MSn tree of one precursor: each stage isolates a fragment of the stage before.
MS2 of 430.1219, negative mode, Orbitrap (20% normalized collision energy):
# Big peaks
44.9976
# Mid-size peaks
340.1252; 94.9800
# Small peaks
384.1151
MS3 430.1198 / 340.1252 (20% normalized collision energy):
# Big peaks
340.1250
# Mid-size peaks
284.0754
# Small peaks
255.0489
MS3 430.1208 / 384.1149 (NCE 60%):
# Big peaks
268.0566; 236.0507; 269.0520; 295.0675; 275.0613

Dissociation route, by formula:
C21H18F2N3O5-, minus C2H2O4 gives C19H16F2N3O-
C21H18F2N3O5-, minus CH2O2 gives C20H16F2N3O3-
Q: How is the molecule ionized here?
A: [M+HCOO]-
Q: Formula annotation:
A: C20H17F2N3O3
Q: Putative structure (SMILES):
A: O=C(O)c1cn(-c2ccc(F)cc2)c2cc(N3CCNCC3)c(F)cc2c1=O
Q: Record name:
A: Sarafloxacin
